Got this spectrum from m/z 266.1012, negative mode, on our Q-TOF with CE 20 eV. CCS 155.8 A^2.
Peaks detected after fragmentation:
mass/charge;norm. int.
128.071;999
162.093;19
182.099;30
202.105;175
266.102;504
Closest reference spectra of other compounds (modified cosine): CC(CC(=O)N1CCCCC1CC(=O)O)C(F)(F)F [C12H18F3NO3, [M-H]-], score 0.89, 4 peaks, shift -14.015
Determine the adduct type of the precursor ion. [M-H]-
Formula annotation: C11H16F3NO3
Can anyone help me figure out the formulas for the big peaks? 202.105 C10H14F2NO-, 182.099 C10H13FNO-, 128.071 C6H10NO2-
Structural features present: carboxylic acid, amide, piperidine, trifluoromethyl
Connectivity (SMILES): CC(CC(=O)N1CCCCC1C(=O)O)C(F)(F)F
